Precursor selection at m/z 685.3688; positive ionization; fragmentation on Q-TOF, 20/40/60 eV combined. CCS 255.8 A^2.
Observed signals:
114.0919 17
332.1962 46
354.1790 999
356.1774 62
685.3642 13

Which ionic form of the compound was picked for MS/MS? [2M+Na]+. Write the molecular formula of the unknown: C18H25N3O3. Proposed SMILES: C(c1ccc(C#N)cc1)N(CCOC)C(=O)C1CC(OC)CN1C.
